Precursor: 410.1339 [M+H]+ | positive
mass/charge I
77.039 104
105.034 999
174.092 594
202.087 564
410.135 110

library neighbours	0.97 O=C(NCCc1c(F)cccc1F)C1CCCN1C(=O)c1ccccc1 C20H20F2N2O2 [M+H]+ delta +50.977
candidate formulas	C22H20FN3O2S (+1.5 ppm), C16H21Cl2N9 (-7.5 ppm), C18H16FN9S (+8.0 ppm); 174 CHNOPSFCl formulas within 10 ppm
formula	C22H20FN3O2S
smiles	O=C(Nc1ncc(Cc2ccc(F)cc2)s1)C1CCCN1C(=O)c1ccccc1
instrument	Bruker timsTOF Pro 2
collision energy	stepped 20/40/60 eV
ccs	200.8
